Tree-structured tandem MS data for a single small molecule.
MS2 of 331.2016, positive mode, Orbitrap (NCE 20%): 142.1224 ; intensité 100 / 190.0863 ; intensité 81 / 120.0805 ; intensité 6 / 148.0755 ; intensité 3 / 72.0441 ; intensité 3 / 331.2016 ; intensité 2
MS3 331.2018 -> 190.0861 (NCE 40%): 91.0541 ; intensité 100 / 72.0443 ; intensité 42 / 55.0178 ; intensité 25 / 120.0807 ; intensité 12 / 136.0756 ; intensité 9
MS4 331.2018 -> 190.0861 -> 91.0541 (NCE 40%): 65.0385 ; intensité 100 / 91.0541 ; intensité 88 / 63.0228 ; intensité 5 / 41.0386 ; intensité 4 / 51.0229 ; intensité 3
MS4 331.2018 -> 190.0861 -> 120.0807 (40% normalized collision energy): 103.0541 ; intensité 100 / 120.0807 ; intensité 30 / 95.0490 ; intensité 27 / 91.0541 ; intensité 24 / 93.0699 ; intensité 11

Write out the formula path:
C19H27N2O3+ -(C8H15NO)-> C11H12NO2+ -(C4H5NO2)-> C7H7+
C19H27N2O3+ -(C8H15NO)-> C11H12NO2+ -(C3H2O2)-> C8H10N+
ADDUCT	[M+H]+
FORMULA	C19H26N2O3
SMILES	O=C(Cc1ccccc1)NCCC(=O)N1CCOC2CCCCC21
